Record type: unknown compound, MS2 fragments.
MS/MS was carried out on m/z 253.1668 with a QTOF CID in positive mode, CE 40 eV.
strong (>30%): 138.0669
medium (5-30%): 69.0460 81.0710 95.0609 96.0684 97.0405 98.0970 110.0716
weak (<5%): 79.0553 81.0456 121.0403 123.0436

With [M+H]+ as the ion type, we get M = 253.1668 - 1.0073 = 252.1595.
Only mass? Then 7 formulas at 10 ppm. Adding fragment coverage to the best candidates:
C9H21FN4O3 -1.0 ppm, 73%
C10H25N2O3P -3.0 ppm, 71%
C12H20N4O2 +3.6 ppm, 100%
C11H25ClN2O2 -3.7 ppm, 58%
C7H21ClN8 +7.0 ppm, 67%
C12H20N4O2 (+3.6 ppm, RDBE 5) gives the best fit to the product ions.
Fragment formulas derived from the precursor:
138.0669 C6H8N3O+, loss of C6H13NO
110.0716 C5H8N3+, loss of C7H13NO2
98.0970 C6H12N+, loss of C6H9N3O2
96.0684 C5H8N2+, loss of C7H13N2O2
95.0609 C5H7N2+, loss of C7H14N2O2
81.0710 C6H9+, loss of C6H12N4O2
69.0460 C3H5N2+, loss of C9H16N2O2
Annotation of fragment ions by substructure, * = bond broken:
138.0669 *C(=O)Nc1cn(C)nc1C
110.0716 *Nc1cn(C)nc1C
98.0970 *NC1CCCCC1*
96.0684 *c1cn(C)nc1C
This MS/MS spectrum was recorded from Cc1nn(C)cc1NC(=O)NC1CCCCC1O, which has the formula C12H20N4O2.
A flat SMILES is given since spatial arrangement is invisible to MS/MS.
